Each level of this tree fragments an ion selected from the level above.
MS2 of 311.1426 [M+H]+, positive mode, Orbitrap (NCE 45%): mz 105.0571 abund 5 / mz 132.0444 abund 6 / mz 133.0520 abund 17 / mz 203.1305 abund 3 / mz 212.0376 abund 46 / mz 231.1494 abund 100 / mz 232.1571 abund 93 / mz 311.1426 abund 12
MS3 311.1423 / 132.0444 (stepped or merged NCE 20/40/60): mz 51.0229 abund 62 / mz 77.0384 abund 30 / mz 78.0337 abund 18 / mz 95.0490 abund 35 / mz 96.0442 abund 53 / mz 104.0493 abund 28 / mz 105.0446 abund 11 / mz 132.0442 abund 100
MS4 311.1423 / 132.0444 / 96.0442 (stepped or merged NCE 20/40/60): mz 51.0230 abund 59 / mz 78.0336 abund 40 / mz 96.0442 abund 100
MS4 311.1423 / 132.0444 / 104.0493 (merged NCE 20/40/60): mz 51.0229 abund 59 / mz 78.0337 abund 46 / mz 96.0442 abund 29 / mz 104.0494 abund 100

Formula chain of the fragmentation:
C15H23N2O3S+, minus C7H17NO2S gives C8H6NO+, minus C3 gives C5H6NO+
C15H23N2O3S+, minus C7H17NO2S gives C8H6NO+, minus CO gives C7H6N+
formula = C15H22N2O3S
smiles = CN(c1ccc(C(=O)N2CCCCCC2)cc1)S(C)(=O)=O
name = N-[4-(1-azepanylcarbonyl)phenyl]-N-methylmethanesulfonamide
